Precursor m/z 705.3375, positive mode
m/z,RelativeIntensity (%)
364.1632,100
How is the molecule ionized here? [2M+Na]+
Molecular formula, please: C19H23N3O3
Instrument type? Bruker timsTOF Pro 2
Which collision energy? 20/40/60 eV combined
CCS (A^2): 262.2
